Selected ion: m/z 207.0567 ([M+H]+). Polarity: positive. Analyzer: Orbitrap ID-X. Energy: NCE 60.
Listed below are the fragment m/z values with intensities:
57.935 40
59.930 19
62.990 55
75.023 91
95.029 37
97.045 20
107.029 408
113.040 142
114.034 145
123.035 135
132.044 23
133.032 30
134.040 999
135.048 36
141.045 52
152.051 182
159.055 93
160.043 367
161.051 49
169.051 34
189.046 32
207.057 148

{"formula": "C10H7FN2O2", "smiles": "O=C(O)c1ccn(-c2ccc(F)cc2)n1"}
